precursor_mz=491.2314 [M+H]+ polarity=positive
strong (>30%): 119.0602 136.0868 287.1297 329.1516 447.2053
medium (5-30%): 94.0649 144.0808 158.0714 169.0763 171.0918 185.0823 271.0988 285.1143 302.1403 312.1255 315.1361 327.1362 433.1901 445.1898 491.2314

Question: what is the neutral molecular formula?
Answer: C28H26N8O
Question: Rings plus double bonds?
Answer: 20
Question: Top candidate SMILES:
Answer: Cc1ccc(-c2ncn(-c3ccc(Nc4nccc(-c5cccc(N6CCOCC6)c5)n4)cc3)n2)cn1
Question: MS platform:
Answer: Orbitrap ID-X
Question: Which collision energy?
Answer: NCE 60
